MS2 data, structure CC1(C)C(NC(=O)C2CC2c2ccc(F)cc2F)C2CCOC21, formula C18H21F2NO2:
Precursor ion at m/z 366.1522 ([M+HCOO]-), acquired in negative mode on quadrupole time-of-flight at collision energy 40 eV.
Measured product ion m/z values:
5-30%	291.146, 290.135, 248.091, 230.097, 196.059, 176.054, 175.045, 133.047
above 30% of base peak	320.146
Ion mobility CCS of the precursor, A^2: 188.3
